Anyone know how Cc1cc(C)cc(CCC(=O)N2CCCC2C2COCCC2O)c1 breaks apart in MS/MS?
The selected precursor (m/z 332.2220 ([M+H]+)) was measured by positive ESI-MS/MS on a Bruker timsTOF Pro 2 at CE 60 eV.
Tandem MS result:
mz,intensity,formula
70.066,31,C4H8N+
77.039,7,C6H5+
79.055,8,C6H7+
91.055,28,C7H7+
93.070,5,C7H9+
96.081,6,C6H10N+
103.055,5,C8H7+
104.062,4,C8H8+
105.070,19,C8H9+
108.081,10,C7H10N+
115.054,7,C9H7+
117.070,11,C9H9+
118.077,5,C9H10+
119.086,100,C9H11+
124.113,14,C8H14N+
131.086,10,C10H11+
133.101,36,C10H13+
134.099,10,
136.113,6,C9H14N+
154.123,15,C9H16NO+
CCS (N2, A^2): 175.0
